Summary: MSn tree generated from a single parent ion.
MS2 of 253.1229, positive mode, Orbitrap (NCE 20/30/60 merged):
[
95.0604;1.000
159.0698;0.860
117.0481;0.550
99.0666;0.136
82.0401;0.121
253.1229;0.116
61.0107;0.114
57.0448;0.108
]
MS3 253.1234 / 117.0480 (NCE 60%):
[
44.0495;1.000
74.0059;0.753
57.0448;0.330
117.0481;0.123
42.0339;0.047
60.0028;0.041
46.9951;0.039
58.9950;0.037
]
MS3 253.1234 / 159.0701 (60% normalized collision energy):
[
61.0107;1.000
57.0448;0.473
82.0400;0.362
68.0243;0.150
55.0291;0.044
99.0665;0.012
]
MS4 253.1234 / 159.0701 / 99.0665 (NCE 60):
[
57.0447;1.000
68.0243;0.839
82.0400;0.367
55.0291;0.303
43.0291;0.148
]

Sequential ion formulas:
C10H17N6S+, minus C6H8N4 gives C4H9N2S+
C10H17N6S+, minus C5H6N2 gives C5H11N4S+, minus C2H4S gives C3H7N4+
{"adduct": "[M+H]+", "formula": "C10H16N6S", "name": "cimetidine", "smiles": "CN=C(NC#N)NCCSCc1nc[nH]c1C"}
